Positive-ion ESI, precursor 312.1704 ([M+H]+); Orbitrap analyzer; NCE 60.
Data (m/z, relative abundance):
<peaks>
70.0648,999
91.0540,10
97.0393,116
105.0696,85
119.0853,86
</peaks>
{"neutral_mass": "311.1634", "precursor_ion": "C18H22N3O2+", "fragments": "119.0853 C9H11+; 105.0696 C8H9+; 97.0393 C4H5N2O+; 70.0648 C4H8N+", "diagnostic_ions": "70.0648 = pyrrolinium (proline/pyrrolidine immonium)", "formula": "C18H21N3O2", "rdbe": "10", "groups": "amide; benzene ring; pyrrolidine; pyrimidine", "smiles": "Cc1cccc(CCC(=O)N2CCC(Oc3ncccn3)C2)c1"}
